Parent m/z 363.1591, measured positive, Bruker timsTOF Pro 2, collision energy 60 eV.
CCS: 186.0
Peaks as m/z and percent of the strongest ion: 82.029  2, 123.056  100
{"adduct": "[M+H]+", "formula": "C18H23ClN4O2", "smiles": "c1ccc(Cl)c(C(CNC(=O)c2cnn(C)c2C)N2CCOCC2)c1"}
